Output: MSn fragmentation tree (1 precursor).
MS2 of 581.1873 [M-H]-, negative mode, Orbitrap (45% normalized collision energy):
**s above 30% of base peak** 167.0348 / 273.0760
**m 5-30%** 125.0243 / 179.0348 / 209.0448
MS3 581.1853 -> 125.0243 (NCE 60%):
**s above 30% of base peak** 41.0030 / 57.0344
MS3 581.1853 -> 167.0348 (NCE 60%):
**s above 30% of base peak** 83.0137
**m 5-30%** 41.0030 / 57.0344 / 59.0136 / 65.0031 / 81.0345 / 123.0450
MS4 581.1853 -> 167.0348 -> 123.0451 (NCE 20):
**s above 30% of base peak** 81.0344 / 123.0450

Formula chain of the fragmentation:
C27H33O14- -(C21H28O11)-> C6H5O3-
C27H33O14- -(C19H26O10)-> C8H7O4- -(CO2)-> C7H7O2-
formula	C27H34O14
smiles	CC1OC(OC2C(Oc3cc(O)c(C(=O)CCc4ccc(O)cc4)c(O)c3)OC(CO)C(O)C2O)C(O)C(O)C1O
name	naringin dihydrochalcone
